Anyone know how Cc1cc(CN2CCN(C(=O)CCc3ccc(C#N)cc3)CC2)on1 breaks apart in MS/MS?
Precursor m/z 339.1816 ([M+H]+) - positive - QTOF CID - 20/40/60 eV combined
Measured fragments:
182.1295 100 C9H16N3O+
339.1818 66 C19H23N4O2+
256.1450 58 C15H18N3O+
99.0921 53 C5H11N2+
130.0657 43 C9H8N+
103.0547 20 C8H7+
96.0448 17 C5H6NO+
227.1184 10 C14H15N2O+
296.1401 8 C17H18N3O2+
85.0769 7 C4H9N2+
116.0500 7 C8H6N+
201.1029 6 C12H13N2O+
70.0661 6 C4H8N+
77.0394 3 C6H5+
84.0690 3 C4H8N2+
139.0873 3 C7H11N2O+
68.0506 2 C4H6N+
